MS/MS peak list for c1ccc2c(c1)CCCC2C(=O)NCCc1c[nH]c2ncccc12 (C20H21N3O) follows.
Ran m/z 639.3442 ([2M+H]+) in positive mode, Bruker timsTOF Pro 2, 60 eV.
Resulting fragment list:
320.177 100 C20H22N3O+
162.102 88
131.086 87 C10H11+
145.078 51 C9H9N2+
162.107 19
145.089 11 C10H11N+
Collision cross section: 245.0
